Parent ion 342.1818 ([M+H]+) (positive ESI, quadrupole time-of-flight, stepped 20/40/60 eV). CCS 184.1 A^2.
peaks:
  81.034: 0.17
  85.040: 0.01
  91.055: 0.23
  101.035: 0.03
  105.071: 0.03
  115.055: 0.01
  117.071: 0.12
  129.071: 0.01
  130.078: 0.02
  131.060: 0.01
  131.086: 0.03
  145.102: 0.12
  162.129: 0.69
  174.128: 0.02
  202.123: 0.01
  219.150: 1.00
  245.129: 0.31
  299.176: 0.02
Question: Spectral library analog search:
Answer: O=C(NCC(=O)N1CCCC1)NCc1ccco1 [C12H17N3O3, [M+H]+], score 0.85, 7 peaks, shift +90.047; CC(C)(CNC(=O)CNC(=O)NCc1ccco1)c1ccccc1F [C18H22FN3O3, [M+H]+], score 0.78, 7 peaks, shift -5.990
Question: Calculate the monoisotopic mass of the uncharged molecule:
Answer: 341.1739
Question: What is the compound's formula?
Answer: C19H23N3O3
Question: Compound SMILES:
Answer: O=C(CNC(=O)N1CCC(Cc2ccccc2)C1)NCc1ccco1
Question: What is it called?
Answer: 2-[(3-benzylpyrrolidine-1-carbonyl)amino]-N-[(furan-2-yl)methyl]acetamide
